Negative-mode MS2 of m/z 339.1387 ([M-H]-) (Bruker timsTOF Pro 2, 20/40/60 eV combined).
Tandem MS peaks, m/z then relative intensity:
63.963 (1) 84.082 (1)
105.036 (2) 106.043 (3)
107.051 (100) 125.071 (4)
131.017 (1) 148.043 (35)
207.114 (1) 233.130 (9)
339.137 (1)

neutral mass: 340.1457
precursor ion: C16H23N2O4S-
fragments: 233.130 C13H17N2O2-; 148.043 C5H10NO2S-; 125.071 C6H9N2O-; 107.051 C7H7O-
formula: C16H24N2O4S
rdbe: 6
groups: urea; benzene ring
smiles: Cc1ccc(OC(C)CNC(=O)N2CCS(=O)(=O)CC2C)cc1
